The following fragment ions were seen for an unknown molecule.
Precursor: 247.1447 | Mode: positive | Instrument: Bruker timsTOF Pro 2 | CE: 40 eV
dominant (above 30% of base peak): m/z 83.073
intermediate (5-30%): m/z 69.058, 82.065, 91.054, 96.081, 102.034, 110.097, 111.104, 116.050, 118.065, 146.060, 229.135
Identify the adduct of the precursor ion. [M+H]+
Molecular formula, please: C14H18N2O2
Annotated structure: N#Cc1cccc(OCCN2CCCC(O)C2)c1
